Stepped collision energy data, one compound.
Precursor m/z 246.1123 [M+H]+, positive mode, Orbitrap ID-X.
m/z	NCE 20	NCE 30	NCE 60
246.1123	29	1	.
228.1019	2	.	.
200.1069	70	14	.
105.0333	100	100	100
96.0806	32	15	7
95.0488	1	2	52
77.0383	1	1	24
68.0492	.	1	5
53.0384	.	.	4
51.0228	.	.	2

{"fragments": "200.1069 C13H14NO+, 105.0333 C7H5O+, 96.0806 C6H10N+, 95.0488 C6H7O+, 77.0383 C6H5+", "formula": "C14H15NO3", "smiles": "O=C(O)C1C2CCC(C2)N1C(=O)c1ccccc1"}
